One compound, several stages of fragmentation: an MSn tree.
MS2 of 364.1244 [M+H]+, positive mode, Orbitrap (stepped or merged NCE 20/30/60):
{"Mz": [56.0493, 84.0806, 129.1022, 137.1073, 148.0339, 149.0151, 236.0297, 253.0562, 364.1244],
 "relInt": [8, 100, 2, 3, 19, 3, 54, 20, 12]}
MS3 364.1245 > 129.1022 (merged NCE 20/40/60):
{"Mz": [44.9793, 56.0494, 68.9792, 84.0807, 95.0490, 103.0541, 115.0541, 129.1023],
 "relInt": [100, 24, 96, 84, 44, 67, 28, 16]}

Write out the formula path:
C18H23ClN3OS+ -(C12H10ClNS)-> C6H13N2O+
formula: C18H22ClN3OS
smiles: Cc1sc(C(C)NC(=O)C2CCCCN2)nc1-c1ccc(Cl)cc1
